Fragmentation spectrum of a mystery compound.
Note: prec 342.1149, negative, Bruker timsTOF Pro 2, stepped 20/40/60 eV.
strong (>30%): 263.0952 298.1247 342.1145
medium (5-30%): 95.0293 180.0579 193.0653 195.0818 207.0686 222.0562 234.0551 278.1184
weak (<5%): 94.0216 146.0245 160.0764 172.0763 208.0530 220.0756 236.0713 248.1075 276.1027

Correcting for [M-H]-, the parent compound comes out at 342.1149 + 1.0073 = 343.1222 Da.
Of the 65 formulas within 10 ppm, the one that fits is C19H18FNO4 (+0.6 ppm, RDBE 11).
Proposed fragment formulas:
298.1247 C18H17FNO2-, loss of carbon dioxide (CO2)
278.1184 C18H16NO2-, loss of CHFO2
263.0952 C17H13NO2-, loss of C2H4FO2
236.0713 C15H10NO2-, loss of C4H7FO2
234.0551 C15H8NO2-, loss of C4H9FO2
160.0764 C10H10NO-, loss of C9H7FO3
95.0293 C6H4F-, loss of C13H13NO4
Parts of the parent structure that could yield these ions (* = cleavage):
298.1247 *c1ccc(C(=O)N(Cc2ccccc2OC)C2CC2)c(F)c1
278.1184 *c1ccc(C(=O)N(Cc2ccccc2OC)C2CC2)c(*)c1
160.0764 *Oc1ccccc1CN(*)C1CC1
95.0293 *c1ccc(*)c(F)c1
We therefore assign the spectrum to O=C(O)c1ccc(C(=O)N(Cc2ccccc2OC)C2CC2)c(F)c1, a compound of formula C19H18FNO4.
